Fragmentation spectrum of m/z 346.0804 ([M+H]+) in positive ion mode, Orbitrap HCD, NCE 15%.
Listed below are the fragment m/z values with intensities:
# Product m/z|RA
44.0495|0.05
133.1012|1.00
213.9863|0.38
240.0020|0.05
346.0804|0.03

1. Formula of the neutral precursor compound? C18H20BrNO
2. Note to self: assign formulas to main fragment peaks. 213.9863 C8H9BrNO+, 133.1012 C10H13+, 44.0495 C2H6N+
3. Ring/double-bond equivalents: 9
4. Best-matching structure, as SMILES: c1(C)ccc(C)cc1C(C)NC(=O)Cc1ccc(Br)cc1
